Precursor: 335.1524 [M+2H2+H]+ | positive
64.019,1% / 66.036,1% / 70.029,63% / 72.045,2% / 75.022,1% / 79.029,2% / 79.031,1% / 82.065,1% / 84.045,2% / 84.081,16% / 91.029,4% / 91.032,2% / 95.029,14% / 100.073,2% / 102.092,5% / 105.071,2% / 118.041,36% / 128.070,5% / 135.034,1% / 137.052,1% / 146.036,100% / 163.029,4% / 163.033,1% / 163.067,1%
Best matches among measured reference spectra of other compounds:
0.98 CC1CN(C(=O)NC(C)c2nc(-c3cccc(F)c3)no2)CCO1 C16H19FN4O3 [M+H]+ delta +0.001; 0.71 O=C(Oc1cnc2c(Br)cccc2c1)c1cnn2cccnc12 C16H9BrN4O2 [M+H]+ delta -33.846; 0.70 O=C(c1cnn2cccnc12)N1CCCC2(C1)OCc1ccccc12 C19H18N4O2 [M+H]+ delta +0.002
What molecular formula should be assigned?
C16H18N4O2S
What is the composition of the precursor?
C16H23N4O2S+
Give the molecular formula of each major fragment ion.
146.036 C7H4N3O+; 118.041 C6H4N3+; 91.029 C5H3N2+
Which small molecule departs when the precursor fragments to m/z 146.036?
C9H19NOS
Which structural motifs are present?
urea; pyridine; thiazole
2D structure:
O=C(Nc1nc2c(s1)COCC2)NC(c1ccccn1)C1CC1
What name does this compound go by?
1-[cyclopropyl(pyridin-2-yl)methyl]-3-{4H,6H,7H-pyrano[4,3-d][1,3]thiazol-2-yl}urea
Which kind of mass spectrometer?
Bruker timsTOF Pro 2
Energy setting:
60 eV
CCS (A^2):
181.2
